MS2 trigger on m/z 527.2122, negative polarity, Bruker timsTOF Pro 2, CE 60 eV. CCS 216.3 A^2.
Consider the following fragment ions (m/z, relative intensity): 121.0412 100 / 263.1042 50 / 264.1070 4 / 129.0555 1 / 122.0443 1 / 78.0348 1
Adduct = [2M-H]-
Formula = C13H16N2O4
Fragments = 263.1042 C13H15N2O4-; 121.0412 C6H5N2O-
Smiles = O=C(NCC1(C(=O)O)CCOCC1)c1ccncc1
